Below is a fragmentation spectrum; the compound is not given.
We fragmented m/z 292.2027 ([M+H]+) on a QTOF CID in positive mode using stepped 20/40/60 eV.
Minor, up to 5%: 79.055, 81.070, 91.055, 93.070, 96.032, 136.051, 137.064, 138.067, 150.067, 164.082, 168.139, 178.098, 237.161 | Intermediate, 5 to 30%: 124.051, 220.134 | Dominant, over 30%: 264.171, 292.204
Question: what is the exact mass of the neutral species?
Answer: 291.1947
Question: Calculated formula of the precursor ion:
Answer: C16H26N3O2+
Question: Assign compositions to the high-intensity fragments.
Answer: 264.171 C14H22N3O2+; 178.098 C9H12N3O+; 150.067 C7H8N3O+; 124.051 C5H6N3O+
Question: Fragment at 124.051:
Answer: C5H6N3O+
Question: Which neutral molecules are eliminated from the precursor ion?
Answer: C2H4 (ethylene) to 264.171
Question: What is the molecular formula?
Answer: C16H25N3O2
Question: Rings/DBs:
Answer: 6
Question: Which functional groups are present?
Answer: aniline nitrogen, piperidine, pyrimidine
Question: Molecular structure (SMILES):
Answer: CCOc1cc(N2CCC(C3CCOCC3)CC2)ncn1
